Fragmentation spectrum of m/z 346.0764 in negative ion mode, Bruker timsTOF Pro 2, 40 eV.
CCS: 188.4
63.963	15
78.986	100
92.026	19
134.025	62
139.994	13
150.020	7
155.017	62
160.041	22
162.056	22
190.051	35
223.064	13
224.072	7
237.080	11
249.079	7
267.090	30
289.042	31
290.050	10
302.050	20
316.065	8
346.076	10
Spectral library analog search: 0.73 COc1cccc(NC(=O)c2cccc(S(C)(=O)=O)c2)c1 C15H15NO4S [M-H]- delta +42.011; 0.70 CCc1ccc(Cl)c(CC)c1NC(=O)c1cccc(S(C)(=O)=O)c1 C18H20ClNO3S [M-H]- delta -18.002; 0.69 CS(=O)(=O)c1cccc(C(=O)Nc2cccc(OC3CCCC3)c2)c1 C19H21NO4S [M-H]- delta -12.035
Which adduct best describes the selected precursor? [M-H]-
Elemental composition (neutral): C17H17NO5S
Note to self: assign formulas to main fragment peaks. 289.042 C14H11NO4S-, 267.090 C16H13NO3-, 190.051 C10H8NO3-, 162.056 C9H8NO2-, 160.041 C9H6NO2-, 155.017 C7H7O2S-, 134.025 C7H4NO2-, 78.986 CH3O2S-
Compound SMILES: CS(=O)(=O)c1cccc(C(=O)Nc2ccc3c(c2)OCCCO3)c1
